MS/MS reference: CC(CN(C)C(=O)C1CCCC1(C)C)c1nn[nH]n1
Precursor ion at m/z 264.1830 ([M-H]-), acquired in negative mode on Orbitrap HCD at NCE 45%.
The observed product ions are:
strong (>30%): 42.0094 140.0938 [C5H10N5-] 154.1234 [C9H16NO-]
